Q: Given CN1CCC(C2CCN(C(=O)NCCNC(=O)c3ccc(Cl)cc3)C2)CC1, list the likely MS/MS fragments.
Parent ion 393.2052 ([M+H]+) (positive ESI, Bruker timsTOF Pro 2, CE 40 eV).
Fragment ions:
picco 393.206: 75 / picco 238.192: 37 / picco 195.150: 1000 / picco 182.037: 22 / picco 181.053: 33 / picco 169.171: 509
picco 167.155: 21 / picco 152.144: 84 / picco 138.995: 402 / picco 138.129: 21
Collision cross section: 186.2
